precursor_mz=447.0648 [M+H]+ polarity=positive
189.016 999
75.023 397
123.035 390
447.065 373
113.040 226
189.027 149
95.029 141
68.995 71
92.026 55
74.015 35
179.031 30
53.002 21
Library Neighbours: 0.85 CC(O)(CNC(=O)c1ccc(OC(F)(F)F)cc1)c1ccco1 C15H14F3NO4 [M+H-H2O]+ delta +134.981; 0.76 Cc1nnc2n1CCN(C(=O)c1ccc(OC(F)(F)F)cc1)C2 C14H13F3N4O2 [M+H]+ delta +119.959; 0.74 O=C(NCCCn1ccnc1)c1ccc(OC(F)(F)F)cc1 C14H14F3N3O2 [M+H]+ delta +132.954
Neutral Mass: 446.0582
Candidate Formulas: C18H17F2O9P (-0.7 ppm), C18H17F3N2O4S2 (-1.5 ppm), C13H26ClF2O6PS2 (+2.3 ppm), C13H18ClF6N2O4P (-4.9 ppm); 199 CHNOPSFCl formulas within 5 ppm
Formula: C18H17F3N2O4S2
Fragments: 189.016 C8H4F3O2+, 92.026 C6H4O+, 75.023 C6H3+, 74.015 C6H2+, 68.995 CF3+
Smiles: C(=O)(c1ccc(OC(F)(F)F)cc1)N1CC2CC1CC2NS(=O)(=O)c1cccs1
Instrument: Orbitrap ID-X, MSn scans merged into one pseudo-MS2
Collision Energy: NCE 20/30/40/45/60 merged
